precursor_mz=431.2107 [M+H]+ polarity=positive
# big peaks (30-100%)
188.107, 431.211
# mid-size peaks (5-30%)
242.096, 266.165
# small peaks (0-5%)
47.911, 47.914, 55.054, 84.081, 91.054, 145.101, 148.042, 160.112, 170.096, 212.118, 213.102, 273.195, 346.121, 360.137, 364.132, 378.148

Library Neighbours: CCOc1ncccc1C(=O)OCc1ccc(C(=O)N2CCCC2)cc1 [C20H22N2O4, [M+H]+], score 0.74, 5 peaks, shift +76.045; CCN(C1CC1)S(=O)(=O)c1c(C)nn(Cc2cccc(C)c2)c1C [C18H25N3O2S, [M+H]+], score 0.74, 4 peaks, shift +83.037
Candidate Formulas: C17H37Cl2N4O2P (+0.7 ppm), C22H30N4O3S (-1.0 ppm), C16H31N8O2PS (+1.4 ppm), C19H36F2O4S2 (+2.6 ppm); 67 CHNOPSFCl formulas within 5 ppm
Formula: C22H30N4O3S
Precursor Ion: C22H31N4O3S+
Fragments: 266.165 C17H20N3+; 242.096 C10H16N3O2S+; 212.118 C13H14N3+; 188.107 C12H14NO+; 160.112 C11H14N+
Name: N-(CYCLOPROPYLMETHYL)-4-{[3,5-DIMETHYL-4-(PIPERIDINE-1-SULFONYL)-1H-PYRAZOL-1-YL]METHYL}BENZAMIDE
Smiles: Cc1nn(Cc2ccc(C(=O)NCC3CC3)cc2)c(C)c1S(=O)(=O)N1CCCCC1
Instrument: Orbitrap ID-X
Collision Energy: 20% (normalized)
